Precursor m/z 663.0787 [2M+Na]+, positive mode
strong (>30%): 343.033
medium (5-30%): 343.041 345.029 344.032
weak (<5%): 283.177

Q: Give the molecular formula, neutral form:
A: C15H13FN2OS2
Q: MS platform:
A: Bruker timsTOF Pro 2
Q: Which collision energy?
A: 40 eV
Q: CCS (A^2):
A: 252.8
